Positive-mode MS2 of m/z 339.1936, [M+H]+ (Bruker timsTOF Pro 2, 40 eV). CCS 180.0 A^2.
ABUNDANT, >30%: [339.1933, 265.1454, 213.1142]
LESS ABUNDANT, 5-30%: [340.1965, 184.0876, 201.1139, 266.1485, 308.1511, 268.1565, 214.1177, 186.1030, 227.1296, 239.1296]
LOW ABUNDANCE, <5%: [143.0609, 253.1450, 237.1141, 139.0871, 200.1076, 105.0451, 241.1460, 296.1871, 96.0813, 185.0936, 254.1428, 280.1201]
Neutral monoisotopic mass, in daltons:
338.1855
Ion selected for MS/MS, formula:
C18H23N6O+
Which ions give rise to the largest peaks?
308.1511 C17H18N5O+, 268.1565 C15H18N5+, 265.1454 C16H17N4+, 227.1296 C13H15N4+, 213.1142 C12H13N4+, 201.1139 C11H13N4+, 186.1030 C11H12N3+, 184.0876 C11H10N3+
The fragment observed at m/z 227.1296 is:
C13H15N4+
So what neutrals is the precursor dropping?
CH5N (methylamine) to 308.1511
Neutral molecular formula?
C18H22N6O
DBE:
11
Structural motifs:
urea; pyridine; piperidine; pyrimidine
Molecular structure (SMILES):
Cc1nc(-c2ccncc2)nc(N2CCC3C(C2)NC(=O)N3C)c1C
